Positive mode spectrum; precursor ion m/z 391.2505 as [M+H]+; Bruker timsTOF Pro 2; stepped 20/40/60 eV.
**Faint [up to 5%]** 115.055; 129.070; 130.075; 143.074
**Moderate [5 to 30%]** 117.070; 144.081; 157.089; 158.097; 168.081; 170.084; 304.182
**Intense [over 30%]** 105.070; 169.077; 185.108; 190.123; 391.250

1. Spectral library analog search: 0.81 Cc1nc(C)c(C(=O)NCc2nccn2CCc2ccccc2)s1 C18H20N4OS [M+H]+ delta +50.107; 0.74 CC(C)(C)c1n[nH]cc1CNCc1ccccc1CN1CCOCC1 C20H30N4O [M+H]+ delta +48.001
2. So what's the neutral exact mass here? 390.2420
3. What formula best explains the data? C24H30N4O
4. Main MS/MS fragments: 190.123 C12H16NO+; 185.108 C12H13N2+; 105.070 C8H9+
5. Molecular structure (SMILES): Cc1ccc(CNCc2ccccc2CN2CCC(O)C2)c(-c2cnn(C)c2)c1
